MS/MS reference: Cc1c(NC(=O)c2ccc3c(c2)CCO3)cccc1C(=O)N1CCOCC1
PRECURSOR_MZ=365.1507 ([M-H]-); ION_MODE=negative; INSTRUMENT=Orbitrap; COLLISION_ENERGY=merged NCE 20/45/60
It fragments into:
{"productMz": [41.9981,106.0658,119.0497,132.0449,146.0014,176.0346,233.0840,234.0918,245.0924,252.1023,278.0816,319.0857,347.1395,365.1502],
 "intensity": [10,3,23,6,3,7,3,5,5,9,3,12,23,100],
 "assignment": ["CNO-","C7H8N-","C8H7O-","C8H6NO-","","","C16H11NO-","C16H12NO-","C13H13N2O3-","C16H14NO2-","C17H12NO3-","C19H13NO4-","C21H19N2O3-","C21H21N2O4-"]}
